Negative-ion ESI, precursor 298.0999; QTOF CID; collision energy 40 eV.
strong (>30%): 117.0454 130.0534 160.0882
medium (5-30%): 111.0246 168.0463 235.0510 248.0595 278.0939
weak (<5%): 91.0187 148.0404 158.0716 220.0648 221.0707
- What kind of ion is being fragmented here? [M-H]-
- Provide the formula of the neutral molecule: C16H14FN3O2
- Annotated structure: CN(Cc1nc2ccccc2[nH]1)C(=O)c1ccc(O)cc1F
- Structure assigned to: N-[(1H-1,3-benzodiazol-2-yl)methyl]-2-fluoro-4-hydroxy-N-methylbenzamide
